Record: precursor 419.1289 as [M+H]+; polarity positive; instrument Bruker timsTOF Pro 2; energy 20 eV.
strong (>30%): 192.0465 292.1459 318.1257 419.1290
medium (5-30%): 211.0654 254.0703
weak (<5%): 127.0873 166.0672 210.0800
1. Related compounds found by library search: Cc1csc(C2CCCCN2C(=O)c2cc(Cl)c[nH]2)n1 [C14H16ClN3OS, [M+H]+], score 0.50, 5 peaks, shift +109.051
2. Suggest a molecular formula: C20H20ClFN4O3
3. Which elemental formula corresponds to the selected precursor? C20H21ClFN4O3+
4. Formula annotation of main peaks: 292.1459 C15H19FN3O2+, 192.0465 C10H7FNO2+, 127.0873 C6H11N2O+
5. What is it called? N-[1-(4-chloro-1H-pyrrole-2-carbonyl)piperidin-4-yl]-7-fluoro-4-methoxy-1H-indole-2-carboxamide
6. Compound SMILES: COc1ccc(F)c2[nH]c(C(=O)NC3CCN(C(=O)c4cc(Cl)c[nH]4)CC3)cc12
